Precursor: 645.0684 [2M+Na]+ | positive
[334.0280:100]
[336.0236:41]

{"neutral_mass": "311.0383", "formula": "C14H14ClNO3S", "instrument": "Bruker timsTOF Pro 2", "collision_energy": "20 eV", "ccs": "248.4"}
